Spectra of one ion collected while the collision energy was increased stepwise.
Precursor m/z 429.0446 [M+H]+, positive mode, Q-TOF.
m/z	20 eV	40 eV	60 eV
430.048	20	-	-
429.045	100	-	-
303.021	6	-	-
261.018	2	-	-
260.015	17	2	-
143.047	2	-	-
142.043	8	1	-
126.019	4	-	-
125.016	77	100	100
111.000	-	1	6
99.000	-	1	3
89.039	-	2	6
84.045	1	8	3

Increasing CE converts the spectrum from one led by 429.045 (C18H19Cl2N2O4S+) to one led by 125.016 (C7H6Cl+).
Label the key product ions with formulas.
260.015 C10H11ClNO3S+; 125.016 C7H6Cl+
Determine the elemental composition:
C18H18Cl2N2O4S
2D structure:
O=C(NCc1ccccc1Cl)C1CN(S(=O)(=O)c2ccccc2Cl)CCO1
Can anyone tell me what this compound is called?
4-(2-chlorobenzenesulfonyl)-N-[(2-chlorophenyl)methyl]morpholine-2-carboxamide
